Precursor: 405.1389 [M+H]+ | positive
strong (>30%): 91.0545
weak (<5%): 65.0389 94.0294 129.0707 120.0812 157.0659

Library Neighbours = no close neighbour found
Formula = C22H20N4O2S
Diagnostic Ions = 91.0545 = benzyl/tropylium
Smiles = CN(C(=O)CSc1nnc(-c2ccco2)n1Cc1ccccc1)c1ccccc1
Instrument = Bruker timsTOF Pro 2
Collision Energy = 60 eV
Ccs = 196.1
